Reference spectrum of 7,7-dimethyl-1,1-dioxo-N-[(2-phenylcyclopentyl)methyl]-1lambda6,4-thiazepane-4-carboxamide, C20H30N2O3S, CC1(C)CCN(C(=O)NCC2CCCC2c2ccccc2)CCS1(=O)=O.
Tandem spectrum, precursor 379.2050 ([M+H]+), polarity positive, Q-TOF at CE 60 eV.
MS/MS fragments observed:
77.006	5
91.055	21
92.017	5
98.098	2
104.017	100
110.028	8
115.055	3
122.028	82
128.062	5
129.071	6
157.018	9
178.090	7
Collision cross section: 187.4
